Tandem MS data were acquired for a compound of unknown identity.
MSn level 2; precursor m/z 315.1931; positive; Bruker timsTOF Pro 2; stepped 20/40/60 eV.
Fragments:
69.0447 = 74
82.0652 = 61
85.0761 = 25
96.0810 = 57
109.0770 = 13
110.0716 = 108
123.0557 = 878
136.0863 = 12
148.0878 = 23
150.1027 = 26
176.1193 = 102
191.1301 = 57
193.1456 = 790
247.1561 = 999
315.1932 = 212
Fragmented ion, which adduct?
[M+H]+
Enter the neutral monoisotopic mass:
314.1855
What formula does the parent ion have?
C16H23N6O+
Which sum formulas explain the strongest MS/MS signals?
247.1561 C13H19N4O+, 193.1456 C10H17N4+, 123.0557 C6H7N2O+
Write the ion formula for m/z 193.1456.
C10H17N4+
Mass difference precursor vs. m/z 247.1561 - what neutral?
C3H4N2
Molecular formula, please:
C16H22N6O
Double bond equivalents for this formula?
9
Which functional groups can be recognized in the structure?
amide; piperidine; pyrazole
Q: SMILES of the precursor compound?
O=C(CCn1cccn1)N1CCC(c2nnc3n2CCC3)CC1
